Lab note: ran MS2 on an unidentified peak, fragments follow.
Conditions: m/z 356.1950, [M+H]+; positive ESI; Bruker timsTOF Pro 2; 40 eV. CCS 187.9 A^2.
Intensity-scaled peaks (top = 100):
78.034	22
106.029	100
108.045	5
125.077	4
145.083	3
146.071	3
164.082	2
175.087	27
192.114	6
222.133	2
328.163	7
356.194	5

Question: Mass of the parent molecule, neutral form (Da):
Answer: 355.1871
Question: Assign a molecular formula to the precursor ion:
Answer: C18H25F3N3O+
Question: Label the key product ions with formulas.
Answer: 328.163 C16H21F3N3O+, 192.114 C10H14N3O+, 175.087 C10H11N2O+, 125.077 C8H10F+, 108.045 C6H6NO+, 106.029 C6H4NO+, 78.034 C5H4N+
Question: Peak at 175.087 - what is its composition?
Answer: C10H11N2O+
Question: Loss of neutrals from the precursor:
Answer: C2H4 (ethylene) to 328.163
Question: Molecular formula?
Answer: C18H24F3N3O
Question: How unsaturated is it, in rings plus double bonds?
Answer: 7
Question: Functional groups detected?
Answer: amide, secondary amine, pyridine, pyrrolidine, trifluoromethyl
Question: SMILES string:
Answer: n1cccc(C(=O)N2CCC(NCC3CCC(C(F)(F)F)CC3)C2)c1
